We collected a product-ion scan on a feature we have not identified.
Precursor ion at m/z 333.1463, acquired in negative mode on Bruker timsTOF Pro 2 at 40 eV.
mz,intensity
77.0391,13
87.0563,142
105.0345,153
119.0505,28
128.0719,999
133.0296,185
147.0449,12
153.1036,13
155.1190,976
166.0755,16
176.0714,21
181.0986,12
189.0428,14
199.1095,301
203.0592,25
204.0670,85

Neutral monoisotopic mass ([M-H]-): 333.1463 + 1.0073 = 334.1536 Da
10 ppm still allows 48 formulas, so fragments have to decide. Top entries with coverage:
C17H22N2O5 +2.1 ppm, 100%
C15H24F2N2O2S +2.8 ppm, 100%
C10H19FN8O4 +6.7 ppm, 100%
Equal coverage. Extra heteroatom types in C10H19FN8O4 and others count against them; C17H22N2O5 stands (+2.1 ppm, RDBE 8).
Formulas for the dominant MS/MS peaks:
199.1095 C9H15N2O3-, loss of C8H6O2
155.1190 C8H15N2O-, loss of C9H6O4
133.0296 C8H5O2-, loss of C9H16N2O3
128.0719 C6H10NO2-, loss of C11H11NO3
105.0345 C7H5O-, loss of C10H16N2O4
Fragments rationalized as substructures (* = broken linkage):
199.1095 *N(C)CC(=O)N1CCCC(C(=O)O)C1
155.1190 *C1CCCN(C(=O)CN(*)C)C1
133.0296 *C(=O)Cc1ccc(O)cc1
128.0719 *N1CCCC(C(=O)O)C1
The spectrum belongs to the C17H22N2O5 compound CN(CC(=O)N1CCCC(C(=O)O)C1)C(=O)Cc1ccc(O)cc1.
Isomers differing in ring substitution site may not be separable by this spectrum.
